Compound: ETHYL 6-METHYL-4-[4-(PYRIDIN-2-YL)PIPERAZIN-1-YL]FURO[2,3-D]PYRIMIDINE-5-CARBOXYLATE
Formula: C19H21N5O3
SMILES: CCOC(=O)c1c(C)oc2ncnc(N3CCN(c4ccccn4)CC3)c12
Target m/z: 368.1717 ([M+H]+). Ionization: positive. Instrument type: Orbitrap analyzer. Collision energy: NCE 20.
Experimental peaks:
ABUNDANT [above 30% of base peak]: m/z 248.103, 368.171
LESS ABUNDANT [5-30%]: m/z 121.076, 220.072
LOW ABUNDANCE [below 5%]: m/z 147.092
